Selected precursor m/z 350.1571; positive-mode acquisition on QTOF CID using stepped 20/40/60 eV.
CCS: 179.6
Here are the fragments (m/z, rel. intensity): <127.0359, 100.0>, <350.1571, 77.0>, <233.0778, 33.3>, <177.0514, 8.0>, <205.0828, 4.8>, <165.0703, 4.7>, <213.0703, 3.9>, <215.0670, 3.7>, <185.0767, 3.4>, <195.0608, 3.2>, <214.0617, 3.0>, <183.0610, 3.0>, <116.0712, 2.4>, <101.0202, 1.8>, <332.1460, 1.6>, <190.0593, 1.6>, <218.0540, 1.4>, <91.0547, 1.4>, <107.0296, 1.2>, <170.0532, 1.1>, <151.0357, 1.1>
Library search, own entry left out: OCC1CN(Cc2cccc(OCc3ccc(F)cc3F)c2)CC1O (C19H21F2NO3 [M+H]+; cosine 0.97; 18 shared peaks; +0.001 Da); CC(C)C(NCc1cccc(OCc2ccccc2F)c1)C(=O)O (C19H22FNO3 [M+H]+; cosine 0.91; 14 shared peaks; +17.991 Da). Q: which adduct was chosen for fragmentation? [M+H]+. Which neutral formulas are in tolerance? C16H22F3NO4 (-0.8 ppm), C19H21F2NO3 (+2.5 ppm), C25H19NO (+9.0 ppm); 55 CHNOPSFCl formulas within 10 ppm. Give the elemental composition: C19H21F2NO3. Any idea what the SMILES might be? OCC1CC(O)CN1Cc1cccc(OCc2ccc(F)cc2F)c1.
